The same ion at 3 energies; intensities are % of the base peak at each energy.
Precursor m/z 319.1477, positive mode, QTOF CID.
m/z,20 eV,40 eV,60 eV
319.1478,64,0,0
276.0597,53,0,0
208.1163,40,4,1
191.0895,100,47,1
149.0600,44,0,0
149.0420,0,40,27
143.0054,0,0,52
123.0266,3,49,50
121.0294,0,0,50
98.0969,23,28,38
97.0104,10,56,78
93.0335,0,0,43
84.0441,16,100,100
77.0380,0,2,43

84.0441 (C4H6NO+) becomes the base peak at high energy, while 191.0895 (C12H15S+) holds that role at low energy.
adduct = [M+H]+
fragments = 208.1163 C12H18NS+; 191.0895 C12H15S+; 149.0600 C9H9O2+; 149.0420 C9H9S+; 123.0266 C7H7S+; 121.0294 C7H5O2+; 98.0969 C6H12N+; 93.0335 C6H5O+
formula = C17H22N2O2S
smiles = O=C1CCC(C(=O)N2CCCCCC2C=Cc2cccs2)N1
